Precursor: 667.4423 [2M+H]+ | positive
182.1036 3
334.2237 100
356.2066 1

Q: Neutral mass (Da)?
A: 333.2165
Q: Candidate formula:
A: C17H27N5O2
Q: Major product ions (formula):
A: 334.2237 C17H28N5O2+, 182.1036 C7H12N5O+
Q: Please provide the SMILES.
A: N(Cc1nnc2n1CCN(C)C2=O)C(=O)C1CCC(C(C)C)CC1
Q: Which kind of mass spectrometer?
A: Bruker timsTOF Pro 2
Q: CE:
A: 40 eV
Q: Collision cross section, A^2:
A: 271.3
